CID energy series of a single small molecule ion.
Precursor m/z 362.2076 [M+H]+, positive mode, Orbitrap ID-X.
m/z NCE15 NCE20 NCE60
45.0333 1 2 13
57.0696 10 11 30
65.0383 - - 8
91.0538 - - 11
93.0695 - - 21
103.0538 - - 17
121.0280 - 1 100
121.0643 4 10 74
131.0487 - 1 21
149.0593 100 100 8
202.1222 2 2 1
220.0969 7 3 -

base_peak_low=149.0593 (C9H9O2+); base_peak_high=121.0280 (C7H5O2+)
Fragments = 149.0593 C9H9O2+, 131.0487 C9H7O+, 121.0643 C8H9O+, 121.0280 C7H5O2+, 103.0538 C8H7+, 93.0695 C7H9+, 91.0538 C7H7+, 57.0696 C4H9+
Formula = C19H27N3O4
Smiles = c1(C(C)OCC(C)C)noc(CN(C)C(=O)c2ccccc2OCC)n1
